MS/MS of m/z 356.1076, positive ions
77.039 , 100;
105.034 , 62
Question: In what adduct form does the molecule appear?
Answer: [M+H]+
Question: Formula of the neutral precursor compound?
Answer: C18H17N3O3S
Question: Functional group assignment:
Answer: amide, benzene ring, pyrrolidine, thiophene
Question: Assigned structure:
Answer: O=c1onc(-c2cccs2)n1CC1CCN(C(=O)c2ccccc2)C1
Question: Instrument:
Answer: Bruker timsTOF Pro 2
Question: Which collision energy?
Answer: 60 eV
